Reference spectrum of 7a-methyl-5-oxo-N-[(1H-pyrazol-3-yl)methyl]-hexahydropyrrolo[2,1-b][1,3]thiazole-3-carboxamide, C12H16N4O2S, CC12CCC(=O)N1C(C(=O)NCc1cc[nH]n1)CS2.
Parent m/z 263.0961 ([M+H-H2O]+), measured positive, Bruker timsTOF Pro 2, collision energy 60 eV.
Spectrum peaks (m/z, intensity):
mz,intensity,formula
80.0505,310,C5H6N+
81.0452,999,C4H5N2+
81.0574,167,C5H7N+
82.0653,243,C5H8N+
94.0659,389,C6H8N+
121.0767,279,C7H9N2+
122.0846,195,C7H10N2+
137.0717,251,C7H9N2O+
